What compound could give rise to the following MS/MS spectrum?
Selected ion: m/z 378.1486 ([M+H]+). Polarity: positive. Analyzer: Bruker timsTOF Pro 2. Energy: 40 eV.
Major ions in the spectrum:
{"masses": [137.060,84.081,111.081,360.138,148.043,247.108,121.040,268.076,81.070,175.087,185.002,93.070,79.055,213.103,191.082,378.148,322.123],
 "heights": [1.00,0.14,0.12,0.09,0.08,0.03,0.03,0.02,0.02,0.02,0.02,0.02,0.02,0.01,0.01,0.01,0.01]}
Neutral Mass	377.1409
Formula	C18H23N3O4S
Name	5-ethyl-4-methyl-N-[5-(piperidine-1-sulfonyl)pyridin-2-yl]furan-2-carboxamide
Smiles	CCc1oc(C(=O)Nc2ccc(S(=O)(=O)N3CCCCC3)cn2)cc1C
